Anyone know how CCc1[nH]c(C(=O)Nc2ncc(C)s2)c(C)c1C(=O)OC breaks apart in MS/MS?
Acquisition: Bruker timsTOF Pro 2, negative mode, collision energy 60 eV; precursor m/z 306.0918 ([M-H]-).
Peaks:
- strong (>30%): 97.9936 113.0173 [C4H5N2S-]
- medium (5-30%): 106.0653 [C7H8N-] 79.0291 134.0609 [C8H8NO-] 166.0886 [C9H12NO2-]
- weak (<5%): 131.0621 [C8H7N2-] 65.0145 107.0741 [C7H9N-]
CCS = 184.8
